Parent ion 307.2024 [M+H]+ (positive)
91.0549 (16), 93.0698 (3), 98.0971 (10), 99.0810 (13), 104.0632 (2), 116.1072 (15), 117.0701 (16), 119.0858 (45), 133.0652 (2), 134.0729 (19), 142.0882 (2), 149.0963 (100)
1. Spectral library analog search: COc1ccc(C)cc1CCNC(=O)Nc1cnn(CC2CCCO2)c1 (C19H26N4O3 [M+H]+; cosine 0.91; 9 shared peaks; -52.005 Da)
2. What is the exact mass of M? 306.1943
3. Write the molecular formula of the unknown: C17H26N2O3
4. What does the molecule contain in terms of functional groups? alcohol, methoxy, urea, benzene ring, pyrrolidine
5. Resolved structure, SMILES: COc1ccc(C)cc1C(C)NC(=O)N1CCCC1(C)CO
6. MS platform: Bruker timsTOF Pro 2
7. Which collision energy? 40 eV
8. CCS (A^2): 177.3
